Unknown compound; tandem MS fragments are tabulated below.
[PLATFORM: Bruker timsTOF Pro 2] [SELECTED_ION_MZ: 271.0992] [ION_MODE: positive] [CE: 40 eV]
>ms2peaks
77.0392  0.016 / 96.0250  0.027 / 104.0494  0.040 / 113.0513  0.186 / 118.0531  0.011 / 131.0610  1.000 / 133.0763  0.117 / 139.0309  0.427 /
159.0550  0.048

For [M+H]+ the neutral molecule weighs 271.0992 - 1.0073 = 270.0919.
Elemental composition C14H11FN4O (+0.9 ppm, RDBE 11), picked from 27 formulas within 10 ppm.
Annotated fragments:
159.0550 C9H7N2O+, loss of C5H5FN2
139.0309 C6H4FN2O+, loss of C8H8N2
133.0763 C8H9N2+, loss of C6H3FN2O
113.0513 C5H6FN2+, loss of C9H6N2O
Annotation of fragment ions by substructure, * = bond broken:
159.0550 *C(=O)Cc1c[nH]c2ncccc12
139.0309 *C(=O)Nc1cncc(F)c1
133.0763 *Cc1c[nH]c2ncccc12
113.0513 *Nc1cncc(F)c1
The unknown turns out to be N-(5-fluoropyridin-3-yl)-2-{1H-pyrrolo[2,3-b]pyridin-3-yl}acetamide; its formula is C14H11FN4O and its SMILES is c1ncc(F)cc1NC(=O)Cc1c[nH]c2ncccc12.
